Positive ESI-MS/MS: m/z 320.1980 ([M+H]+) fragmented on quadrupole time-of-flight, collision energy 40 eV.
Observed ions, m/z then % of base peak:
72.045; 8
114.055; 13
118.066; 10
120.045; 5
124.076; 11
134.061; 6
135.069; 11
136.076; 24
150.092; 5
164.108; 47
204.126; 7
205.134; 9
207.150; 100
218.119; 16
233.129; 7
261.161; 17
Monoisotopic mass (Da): 319.1896
Annotated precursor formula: C17H26N3O3+
Which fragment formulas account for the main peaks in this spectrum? 261.161 C15H21N2O2+; 218.119 C13H16NO2+; 207.150 C12H19N2O+; 164.108 C10H14NO+; 136.076 C8H10NO+
Can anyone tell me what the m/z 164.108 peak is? C10H14NO+
Determine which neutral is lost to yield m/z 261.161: C2H5NO
Based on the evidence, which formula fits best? C17H25N3O3
How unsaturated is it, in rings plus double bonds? 7
Substructures: amide; aniline nitrogen; benzene ring; piperazine
Predicted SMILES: CCOc1ccccc1N1CCN(C(=O)CCNC(C)=O)CC1
